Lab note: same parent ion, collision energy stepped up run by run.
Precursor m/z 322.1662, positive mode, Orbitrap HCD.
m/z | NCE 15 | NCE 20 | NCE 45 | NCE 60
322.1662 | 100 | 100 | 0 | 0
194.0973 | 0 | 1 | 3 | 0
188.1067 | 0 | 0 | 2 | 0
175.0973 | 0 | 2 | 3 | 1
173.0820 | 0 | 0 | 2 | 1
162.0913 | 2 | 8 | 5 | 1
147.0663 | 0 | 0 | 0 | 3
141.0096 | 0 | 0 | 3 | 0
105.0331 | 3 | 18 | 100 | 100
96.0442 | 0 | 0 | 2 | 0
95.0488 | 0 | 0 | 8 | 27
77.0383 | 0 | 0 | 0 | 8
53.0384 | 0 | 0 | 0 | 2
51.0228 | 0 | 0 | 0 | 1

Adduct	[M+H]+
Fragments	95.0488 C6H7O+
Formula	C18H19N5O
Smiles	O=C(c1ccccc1)N1CCCN(c2ncnc3[nH]ccc23)CC1
